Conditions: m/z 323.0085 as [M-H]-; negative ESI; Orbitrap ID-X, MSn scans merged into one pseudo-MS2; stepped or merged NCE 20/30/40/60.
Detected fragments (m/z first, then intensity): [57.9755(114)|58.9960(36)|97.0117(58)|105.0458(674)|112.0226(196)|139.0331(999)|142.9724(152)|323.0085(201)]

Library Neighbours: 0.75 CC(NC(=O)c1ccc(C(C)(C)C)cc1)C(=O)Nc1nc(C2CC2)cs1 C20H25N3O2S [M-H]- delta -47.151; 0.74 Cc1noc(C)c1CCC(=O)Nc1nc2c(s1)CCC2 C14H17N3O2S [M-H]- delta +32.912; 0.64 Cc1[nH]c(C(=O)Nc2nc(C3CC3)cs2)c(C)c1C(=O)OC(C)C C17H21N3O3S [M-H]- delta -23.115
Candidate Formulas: C14H13ClN2OS2 (0.0 ppm), C8H12ClF3N2O4S (-0.2 ppm), C10H10ClFN2O7 (-0.9 ppm), C9H2F2N8O4 (-2.9 ppm); 55 CHNOPSFCl formulas within 5 ppm
Formula: C14H13ClN2OS2
Fragments: 142.9724 C6H4ClS-; 139.0331 C6H7N2S-; 112.0226 C5H6NS-; 58.9960 C2H3S-; 57.9755 CNS-
Rdbe: 9
Smiles: O=C(CSc1ccc(Cl)cc1)Nc1nc2c(s1)CCC2
